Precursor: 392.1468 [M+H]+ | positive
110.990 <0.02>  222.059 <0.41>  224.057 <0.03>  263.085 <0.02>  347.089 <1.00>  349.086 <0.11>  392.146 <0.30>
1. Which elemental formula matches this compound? C19H25N3O2S2
2. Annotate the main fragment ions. 347.089 C17H19N2O2S2+; 222.059 C11H12NO2S+
3. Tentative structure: C1CCC(C(=O)NCC(c2cccs2)N(C)C)CN1C(=O)c1cccs1
4. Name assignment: N-[2-(dimethylamino)-2-(thiophen-2-yl)ethyl]-1-(thiophene-2-carbonyl)piperidine-3-carboxamide
5. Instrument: Bruker timsTOF Pro 2
6. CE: 20 eV
7. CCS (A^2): 183.8
